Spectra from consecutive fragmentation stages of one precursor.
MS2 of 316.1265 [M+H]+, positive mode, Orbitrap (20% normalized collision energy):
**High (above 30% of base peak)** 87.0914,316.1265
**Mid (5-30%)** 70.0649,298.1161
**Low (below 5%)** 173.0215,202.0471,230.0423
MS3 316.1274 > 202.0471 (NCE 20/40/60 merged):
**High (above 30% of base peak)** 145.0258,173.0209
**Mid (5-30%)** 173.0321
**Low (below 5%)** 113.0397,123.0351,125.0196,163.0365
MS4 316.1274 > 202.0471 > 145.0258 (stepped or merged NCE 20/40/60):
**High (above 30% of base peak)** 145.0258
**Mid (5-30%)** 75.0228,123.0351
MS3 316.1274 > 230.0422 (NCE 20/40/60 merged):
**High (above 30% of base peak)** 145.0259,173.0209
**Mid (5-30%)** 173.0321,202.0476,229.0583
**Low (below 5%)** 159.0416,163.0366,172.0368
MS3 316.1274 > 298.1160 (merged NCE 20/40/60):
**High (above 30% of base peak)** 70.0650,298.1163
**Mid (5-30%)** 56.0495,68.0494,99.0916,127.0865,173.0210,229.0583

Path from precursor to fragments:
C14H17F3N3O2+ -(C5H10N2O)-> C9H7F3NO+ -(C2H3NO)-> C7H4F3+
C14H17F3N3O2+ -(C4H10N2)-> C10H7F3NO2+
C14H17F3N3O2+ -(H2O)-> C14H15F3N3O+
{"formula": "C14H16F3N3O2", "smiles": "O=C(CNC(=O)c1cccc(C(F)(F)F)c1)NC1CCNC1"}
